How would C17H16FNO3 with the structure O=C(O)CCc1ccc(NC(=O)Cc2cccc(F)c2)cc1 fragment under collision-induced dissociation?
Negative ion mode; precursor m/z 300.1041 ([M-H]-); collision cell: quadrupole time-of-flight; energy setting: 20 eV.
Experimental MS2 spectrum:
abundant [> 30 %] | 300.104 [C17H15FNO3-], 164.072 [C9H10NO2-], 135.025 [C8H4FO-], 190.051 [C10H8NO3-]
less abundant [5–30 %] | 109.045 [C7H6F-], 228.081 [C17H10N-]
